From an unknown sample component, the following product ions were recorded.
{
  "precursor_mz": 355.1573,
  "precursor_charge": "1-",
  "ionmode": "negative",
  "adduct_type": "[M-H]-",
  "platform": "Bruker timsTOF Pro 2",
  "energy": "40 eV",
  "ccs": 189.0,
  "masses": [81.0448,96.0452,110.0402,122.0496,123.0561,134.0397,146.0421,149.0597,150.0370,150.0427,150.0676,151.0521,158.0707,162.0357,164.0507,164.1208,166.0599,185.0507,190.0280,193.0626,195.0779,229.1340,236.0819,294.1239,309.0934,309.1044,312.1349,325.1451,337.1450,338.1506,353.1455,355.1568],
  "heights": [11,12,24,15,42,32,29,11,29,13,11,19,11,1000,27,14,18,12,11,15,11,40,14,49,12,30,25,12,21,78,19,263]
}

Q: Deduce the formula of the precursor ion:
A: C19H20FN4O2-
Q: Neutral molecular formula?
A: C19H21FN4O2
Q: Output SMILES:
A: Cn1cc(CC2CCN(C(=O)C3CC(=O)Nc4cc(F)ccc43)C2)cn1
